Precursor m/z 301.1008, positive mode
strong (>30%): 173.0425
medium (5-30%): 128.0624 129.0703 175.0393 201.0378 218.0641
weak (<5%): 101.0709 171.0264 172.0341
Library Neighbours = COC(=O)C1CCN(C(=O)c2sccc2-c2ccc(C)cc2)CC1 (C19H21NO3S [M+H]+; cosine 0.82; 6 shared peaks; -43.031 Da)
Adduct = [M+H]+
Candidate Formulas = C16H16N2O2S (+0.9 ppm), C8H12F4N6O2 (-7.5 ppm), C13H18Cl2N4 (+8.9 ppm); 49 CHNOPSFCl formulas within 10 ppm
Formula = C16H16N2O2S
Fragments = 218.0641 C12H12NOS+; 201.0378 C12H9OS+; 173.0425 C11H9S+; 172.0341 C11H8S+; 129.0703 C10H9+; 128.0624 C10H8+
Smiles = C=CCNC(=O)NC(=O)CSc1ccc2ccccc2c1
Instrument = Bruker timsTOF Pro 2
Collision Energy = stepped 20/40/60 eV
Ccs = 163.7
